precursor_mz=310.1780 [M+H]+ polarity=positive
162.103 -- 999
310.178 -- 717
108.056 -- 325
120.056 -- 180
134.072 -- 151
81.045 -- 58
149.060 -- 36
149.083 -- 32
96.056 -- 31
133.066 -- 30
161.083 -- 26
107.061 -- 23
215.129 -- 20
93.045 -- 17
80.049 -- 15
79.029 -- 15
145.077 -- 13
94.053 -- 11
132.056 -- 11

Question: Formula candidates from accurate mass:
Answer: C13H28NO5P (+0.7 ppm), C16H19N7 (+1.7 ppm), C13H20FN7O (-2.0 ppm); 22 CHNOPSFCl formulas within 10 ppm
Question: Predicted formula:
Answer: C16H19N7
Question: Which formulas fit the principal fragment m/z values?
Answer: 162.103 C9H12N3+, 149.083 C7H9N4+, 134.072 C7H8N3+, 133.066 C7H7N3+, 120.056 C6H6N3+, 108.056 C5H6N3+, 96.056 C4H6N3+, 81.045 C4H5N2+
Question: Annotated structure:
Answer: Cc1nnc(NCC2CCCN2c2cccnn2)c(C#N)c1C
Question: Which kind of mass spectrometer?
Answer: Bruker timsTOF Pro 2
Question: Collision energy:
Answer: 20/40/60 eV combined
Question: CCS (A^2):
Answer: 174.2
